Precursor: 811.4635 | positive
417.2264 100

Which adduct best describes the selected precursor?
[2M+Na]+
Formula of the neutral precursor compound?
C23H30N4O2
Fragmentation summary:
417.2264 C23H30N4NaO2+
MS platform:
Bruker timsTOF Pro 2
CE:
stepped 20/40/60 eV
Collision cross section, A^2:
282.1
